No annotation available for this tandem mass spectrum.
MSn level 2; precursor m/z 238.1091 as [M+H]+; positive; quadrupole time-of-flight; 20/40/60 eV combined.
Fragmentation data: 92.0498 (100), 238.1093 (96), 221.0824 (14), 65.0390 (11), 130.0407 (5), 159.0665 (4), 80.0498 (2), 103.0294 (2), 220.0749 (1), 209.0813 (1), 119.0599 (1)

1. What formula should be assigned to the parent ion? C13H12N5+
2. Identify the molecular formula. C13H11N5
3. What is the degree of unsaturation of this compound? 11
4. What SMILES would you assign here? c1cncc(CNc2ccc3nccnc3n2)c1
